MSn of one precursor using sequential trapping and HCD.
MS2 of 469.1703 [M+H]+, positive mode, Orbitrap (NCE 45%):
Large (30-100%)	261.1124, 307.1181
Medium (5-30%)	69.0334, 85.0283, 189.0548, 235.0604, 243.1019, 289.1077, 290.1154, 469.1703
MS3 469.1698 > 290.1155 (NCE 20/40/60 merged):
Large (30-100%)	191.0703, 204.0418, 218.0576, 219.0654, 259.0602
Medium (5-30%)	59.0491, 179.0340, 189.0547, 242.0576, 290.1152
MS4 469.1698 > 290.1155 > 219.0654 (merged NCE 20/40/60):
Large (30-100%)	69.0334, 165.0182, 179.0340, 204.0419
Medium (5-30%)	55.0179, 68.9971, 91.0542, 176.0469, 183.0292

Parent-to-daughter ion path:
C22H29O11+ -(C6H11O6)-> C16H18O5+ -(C4H7O)-> C12H11O4+
formula	C22H28O11
smiles	C1(O)C(O)C(CO)OC(OCc2cc(=O)c3c(OC)c4c(cc3o2)OC(C(C)(C)O)C4)C1O
name	Prim-O-glucosylcimifugin
